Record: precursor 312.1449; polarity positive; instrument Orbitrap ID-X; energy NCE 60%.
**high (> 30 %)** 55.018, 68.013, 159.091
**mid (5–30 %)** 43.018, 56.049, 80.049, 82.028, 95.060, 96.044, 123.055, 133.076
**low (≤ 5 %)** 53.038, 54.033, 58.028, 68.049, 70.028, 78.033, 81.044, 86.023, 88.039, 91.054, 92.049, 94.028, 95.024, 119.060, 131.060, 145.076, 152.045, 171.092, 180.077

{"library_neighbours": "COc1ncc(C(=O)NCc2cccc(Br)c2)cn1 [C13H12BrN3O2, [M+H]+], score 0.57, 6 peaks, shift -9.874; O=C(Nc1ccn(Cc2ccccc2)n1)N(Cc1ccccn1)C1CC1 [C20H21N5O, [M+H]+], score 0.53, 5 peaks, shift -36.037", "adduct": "[M+H]+", "formula": "C16H17N5O2", "smiles": "Cc1nc2ccccc2n1C1CN(c2cc(=O)n(C)c(=O)[nH]2)C1"}
